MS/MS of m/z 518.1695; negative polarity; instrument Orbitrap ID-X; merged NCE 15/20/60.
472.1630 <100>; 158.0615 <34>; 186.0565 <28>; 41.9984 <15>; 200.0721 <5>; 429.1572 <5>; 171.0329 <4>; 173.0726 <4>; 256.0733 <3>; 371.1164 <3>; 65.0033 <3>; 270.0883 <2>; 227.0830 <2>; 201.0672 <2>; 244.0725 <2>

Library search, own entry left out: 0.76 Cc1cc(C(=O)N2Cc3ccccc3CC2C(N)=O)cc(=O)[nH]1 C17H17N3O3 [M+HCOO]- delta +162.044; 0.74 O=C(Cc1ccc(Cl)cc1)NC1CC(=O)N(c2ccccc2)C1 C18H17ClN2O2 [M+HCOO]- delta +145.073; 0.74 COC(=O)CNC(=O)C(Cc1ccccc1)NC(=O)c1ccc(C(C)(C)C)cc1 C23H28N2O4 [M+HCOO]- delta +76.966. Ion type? [M+HCOO]-. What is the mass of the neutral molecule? 473.1699. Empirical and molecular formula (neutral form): C25H23N5O5. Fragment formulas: 472.1630 C25H22N5O5-, 186.0565 C11H8NO2-, 158.0615 C10H8NO-. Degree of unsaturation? 17. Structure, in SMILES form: Cc1cc(-c2cc(C(=O)NCc3cccc(C4(C)NC(=O)NC4=O)c3)c3c(C)noc3n2)c(C)o1.
